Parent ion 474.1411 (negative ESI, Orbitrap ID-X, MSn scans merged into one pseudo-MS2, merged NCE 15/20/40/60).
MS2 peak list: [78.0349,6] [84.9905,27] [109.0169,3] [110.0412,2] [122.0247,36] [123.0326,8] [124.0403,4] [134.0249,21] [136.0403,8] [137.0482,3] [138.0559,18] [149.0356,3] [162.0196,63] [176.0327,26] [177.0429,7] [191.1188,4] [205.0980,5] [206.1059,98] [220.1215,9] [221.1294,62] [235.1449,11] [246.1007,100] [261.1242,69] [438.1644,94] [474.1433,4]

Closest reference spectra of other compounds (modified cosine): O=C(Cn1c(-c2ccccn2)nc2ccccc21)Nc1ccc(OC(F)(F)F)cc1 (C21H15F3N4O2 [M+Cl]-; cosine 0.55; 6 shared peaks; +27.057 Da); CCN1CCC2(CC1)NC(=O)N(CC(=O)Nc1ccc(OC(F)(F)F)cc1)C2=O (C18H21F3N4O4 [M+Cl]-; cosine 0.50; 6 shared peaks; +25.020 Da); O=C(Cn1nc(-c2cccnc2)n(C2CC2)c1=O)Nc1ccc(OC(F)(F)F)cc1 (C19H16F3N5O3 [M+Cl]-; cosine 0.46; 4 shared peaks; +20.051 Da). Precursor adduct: [M+Cl]-. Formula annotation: C21H24F3N3O4. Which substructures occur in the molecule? amide; methoxy; tertiary amine; benzene ring; pyridine; piperidine; trifluoromethyl. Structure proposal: COc1cn(CC(=O)Nc2ccc(OC(F)(F)F)cc2)c(CN2CCCCC2)cc1=O.
